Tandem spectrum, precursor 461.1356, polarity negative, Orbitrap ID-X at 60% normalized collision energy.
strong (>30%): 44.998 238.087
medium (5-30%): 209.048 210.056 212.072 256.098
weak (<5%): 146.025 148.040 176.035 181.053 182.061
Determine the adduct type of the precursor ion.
[M+HCOO]-
Provide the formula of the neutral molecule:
C24H20N2O5
Structure, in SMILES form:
CCN1C(=O)c2ccccc2Oc2ccc(C(=O)NCc3ccc4c(c3)OCO4)cc21
Which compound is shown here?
N-(1,3-BENZODIOXOL-5-YLMETHYL)-10-ETHYL-11-OXO-10,11-DIHYDRODIBENZO[B,F][1,4]OXAZEPINE-8-CARBOXAMIDE
